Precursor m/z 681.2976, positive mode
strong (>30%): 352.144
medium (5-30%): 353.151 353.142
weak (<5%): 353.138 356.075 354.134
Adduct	[2M+Na]+
Formula	C18H20FN3O2
Instrument	Bruker timsTOF Pro 2
Collision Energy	20 eV
Ccs	249.6
